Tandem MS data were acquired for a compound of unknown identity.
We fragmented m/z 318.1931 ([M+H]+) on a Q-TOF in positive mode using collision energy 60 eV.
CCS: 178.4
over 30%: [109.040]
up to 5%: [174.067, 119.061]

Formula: C16H23N5O2. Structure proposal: Cc1c(NC(=O)c2ccn(C)n2)c(=O)n(C2CCCCC2)n1C.
